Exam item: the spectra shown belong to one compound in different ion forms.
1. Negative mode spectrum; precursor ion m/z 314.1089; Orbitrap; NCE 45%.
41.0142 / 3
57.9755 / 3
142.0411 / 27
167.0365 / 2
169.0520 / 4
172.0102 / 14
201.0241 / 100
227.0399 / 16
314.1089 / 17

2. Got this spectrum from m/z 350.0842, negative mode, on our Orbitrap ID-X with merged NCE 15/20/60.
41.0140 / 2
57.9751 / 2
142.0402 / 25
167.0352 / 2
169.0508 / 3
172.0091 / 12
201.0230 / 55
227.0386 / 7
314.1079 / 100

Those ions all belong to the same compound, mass 315.1162 from 314.1089 as [M-H]-, 315.1148 from 350.0842 as [M+Cl]-.
FORMULA	C15H17N5OS
FRAGMENTS	from the [M+Cl]- precursor, 169.0508 C9H5N4-
SMILES	c1ccc2c(c1)[nH]c1nc(SCCN3CCOCC3)nnc12
